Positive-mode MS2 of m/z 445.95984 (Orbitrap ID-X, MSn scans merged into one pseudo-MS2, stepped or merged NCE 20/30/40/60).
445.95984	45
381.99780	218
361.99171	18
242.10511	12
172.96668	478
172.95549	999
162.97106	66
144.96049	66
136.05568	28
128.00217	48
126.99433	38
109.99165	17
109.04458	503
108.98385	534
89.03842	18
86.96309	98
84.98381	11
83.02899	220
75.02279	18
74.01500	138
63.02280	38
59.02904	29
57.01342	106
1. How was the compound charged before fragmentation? [M+H]+
2. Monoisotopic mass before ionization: 444.9525
3. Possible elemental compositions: C16H10Cl2FN3O3S2 (+0.2 ppm), C15H2F3NO12 (-0.8 ppm), C21H4Cl2F3NO3 (+1.2 ppm), C14H6ClF6N3OS2 (-4.4 ppm), C13HF6NO10 (+4.7 ppm); 114 CHNOPSFCl formulas within 5 ppm
4. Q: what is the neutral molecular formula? C16H10Cl2FN3O3S2
5. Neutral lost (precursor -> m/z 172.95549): C9H8FN3O2S2
6. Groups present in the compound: amide, sulfone, benzene ring, aryl fluoride, aryl chloride
7. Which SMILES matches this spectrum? O=C(Nc1nnc(S(=O)(=O)Cc2ccccc2F)s1)c1ccc(Cl)cc1Cl
8. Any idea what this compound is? 2,4-dichloro-N-{5-[(2-fluorobenzyl)sulfonyl]-1,3,4-thiadiazol-2-yl}benzamide
